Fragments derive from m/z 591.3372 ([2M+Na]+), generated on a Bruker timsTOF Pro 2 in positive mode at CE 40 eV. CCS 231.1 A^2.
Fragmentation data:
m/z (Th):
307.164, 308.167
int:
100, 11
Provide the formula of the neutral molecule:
C14H24N2O4
Top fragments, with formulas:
307.164 C14H24N2NaO4+
